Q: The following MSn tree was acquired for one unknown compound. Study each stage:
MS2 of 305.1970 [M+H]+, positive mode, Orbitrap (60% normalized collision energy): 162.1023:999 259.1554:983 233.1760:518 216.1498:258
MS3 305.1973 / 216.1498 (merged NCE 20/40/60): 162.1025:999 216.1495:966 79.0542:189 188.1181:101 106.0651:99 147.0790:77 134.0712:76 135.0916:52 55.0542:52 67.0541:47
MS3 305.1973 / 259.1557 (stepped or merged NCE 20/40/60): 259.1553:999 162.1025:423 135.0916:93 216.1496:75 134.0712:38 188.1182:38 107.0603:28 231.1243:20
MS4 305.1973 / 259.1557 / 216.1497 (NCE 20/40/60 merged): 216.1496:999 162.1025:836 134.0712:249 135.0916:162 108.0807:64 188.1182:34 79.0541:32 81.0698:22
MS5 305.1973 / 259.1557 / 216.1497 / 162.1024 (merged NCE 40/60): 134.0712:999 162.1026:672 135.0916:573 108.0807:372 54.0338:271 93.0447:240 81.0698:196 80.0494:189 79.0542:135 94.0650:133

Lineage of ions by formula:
C16H25N4O2+, minus C3H7NO2 gives C13H18N3+
C16H25N4O2+, minus C2H6O gives C14H19N4O+, minus CHNO gives C13H18N3+, minus C4H6 gives C9H12N3+
Q: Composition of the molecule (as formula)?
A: C16H24N4O2
Q: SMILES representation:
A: CCOC(=O)NC1CCN(c2ncnc3c2CCCC3)CC1
